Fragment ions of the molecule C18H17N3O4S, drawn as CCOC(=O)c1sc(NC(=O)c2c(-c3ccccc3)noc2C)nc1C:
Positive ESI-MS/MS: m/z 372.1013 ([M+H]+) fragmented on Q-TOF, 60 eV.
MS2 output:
(159.0232) 7
(144.0453) 100 "C9H6NO+"
(116.0503) 42 "C8H6N+"
(89.0390) 7
(77.0389) 69 "C6H5+"
CCS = 186.4
